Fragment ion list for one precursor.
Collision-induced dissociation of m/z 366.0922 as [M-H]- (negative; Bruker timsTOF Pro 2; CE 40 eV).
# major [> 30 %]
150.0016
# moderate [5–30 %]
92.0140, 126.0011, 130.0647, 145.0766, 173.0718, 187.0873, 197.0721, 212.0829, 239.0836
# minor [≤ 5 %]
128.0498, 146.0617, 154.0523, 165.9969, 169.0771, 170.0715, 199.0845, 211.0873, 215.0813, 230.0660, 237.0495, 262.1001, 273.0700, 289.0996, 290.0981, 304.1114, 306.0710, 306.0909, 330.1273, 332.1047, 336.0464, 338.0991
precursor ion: C19H16N3O3S-
formula: C19H17N3O3S
smiles: CC(=O)Nc1cccc2c1CCN(C(=O)c1csc(-c3ccoc3)n1)C2
